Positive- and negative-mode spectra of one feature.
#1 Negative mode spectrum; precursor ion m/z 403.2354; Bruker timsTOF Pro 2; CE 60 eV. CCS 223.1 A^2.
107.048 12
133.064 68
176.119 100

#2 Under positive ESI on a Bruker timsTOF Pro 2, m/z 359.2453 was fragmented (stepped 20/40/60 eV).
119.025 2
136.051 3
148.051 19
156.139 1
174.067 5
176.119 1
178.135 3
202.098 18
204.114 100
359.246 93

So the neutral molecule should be 358.2372 from 403.2354 as [M+HCOO]-; 358.2380 from 359.2453 as [M+H]+.
{"formula": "C20H30N4O2", "fragments": "from the [M+HCOO]- precursor, 176.119 C10H14N3-, 133.064 C9H9O-", "smiles": "O=C(NCC1CCOC2(CCC2)C1)Nc1ccc(N2CCCCC2)nc1"}
